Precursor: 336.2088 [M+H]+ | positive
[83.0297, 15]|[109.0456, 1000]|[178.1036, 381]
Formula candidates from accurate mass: C20H30ClNO (-0.2 ppm), C18H26FN3O2 (+1.8 ppm), C15H27F6N (-9.7 ppm), C16H34NO2PS (-9.7 ppm); 21 CHNOPSFCl formulas within 10 ppm. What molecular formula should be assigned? C18H26FN3O2. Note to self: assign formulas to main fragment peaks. 178.1036 C11H13FN+, 109.0456 C7H6F+. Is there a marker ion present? 109.0456 = fluorobenzyl. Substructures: amide; tertiary amine; benzene ring; pyrrolidine; aryl fluoride. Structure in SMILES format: CC(C)NC(=O)CCNC(=O)C1CCCN1Cc1ccc(F)cc1. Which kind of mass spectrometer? Bruker timsTOF Pro 2. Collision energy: 40 eV. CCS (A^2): 184.2.
